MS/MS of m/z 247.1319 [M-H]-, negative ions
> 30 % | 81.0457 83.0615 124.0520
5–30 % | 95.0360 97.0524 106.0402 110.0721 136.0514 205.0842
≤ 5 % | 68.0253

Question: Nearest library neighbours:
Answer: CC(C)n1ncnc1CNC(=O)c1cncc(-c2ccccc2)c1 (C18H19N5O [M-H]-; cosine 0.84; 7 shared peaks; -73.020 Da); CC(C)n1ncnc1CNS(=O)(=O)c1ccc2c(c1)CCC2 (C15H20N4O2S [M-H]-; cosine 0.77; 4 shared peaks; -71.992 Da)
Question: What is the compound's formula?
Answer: C11H16N6O
Question: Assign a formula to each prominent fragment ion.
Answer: 205.0842 C8H9N6O-; 136.0514 C6H6N3O-; 124.0520 C5H6N3O-; 106.0402 C5H4N3-; 97.0524 C3H5N4-; 95.0360 C3H3N4-; 83.0615 C4H7N2-; 81.0457 C4H5N2-
Question: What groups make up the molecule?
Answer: amide, pyrazole
Question: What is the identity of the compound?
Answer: 3-methyl-N-{[1-(propan-2-yl)-1H-1,2,4-triazol-5-yl]methyl}-1H-pyrazole-5-carboxamide
Question: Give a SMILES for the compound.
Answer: Cc1cc(C(=O)NCc2ncnn2C(C)C)[nH]n1
Question: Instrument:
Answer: Bruker timsTOF Pro 2
Question: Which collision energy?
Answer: 40 eV
